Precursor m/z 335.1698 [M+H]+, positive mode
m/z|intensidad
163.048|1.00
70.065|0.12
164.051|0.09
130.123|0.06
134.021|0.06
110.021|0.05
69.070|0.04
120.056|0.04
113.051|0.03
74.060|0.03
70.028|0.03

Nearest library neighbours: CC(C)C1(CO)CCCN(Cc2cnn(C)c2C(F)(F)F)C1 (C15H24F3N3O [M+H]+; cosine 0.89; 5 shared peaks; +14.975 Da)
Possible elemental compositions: C14H21F3N4O2 (+2.6 ppm), C16H27FO4S (+3.3 ppm), C11H25F3N4O2S (-7.5 ppm), C17H18N8 (-8.7 ppm); 37 CHNOPSFCl formulas within 10 ppm
Which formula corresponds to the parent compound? C14H21F3N4O2
Fragment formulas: 163.048 C6H6F3N2+, 134.021 C5H3F3N+, 130.123 C7H16NO+, 120.056 C6H6N3+, 113.051 C5H6FN2+, 70.065 C4H8N+, 69.070 C5H9+
Any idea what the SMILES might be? c1c(CNC(=O)N2CCOC(C)(CC)C2)c(C(F)(F)F)nn1C
Assigned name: 2-ethyl-2-methyl-N-{[1-methyl-3-(trifluoromethyl)-1H-pyrazol-4-yl]methyl}morpholine-4-carboxamide
Which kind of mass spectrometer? Bruker timsTOF Pro 2
Collision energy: 60 eV
Collision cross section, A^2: 173.0
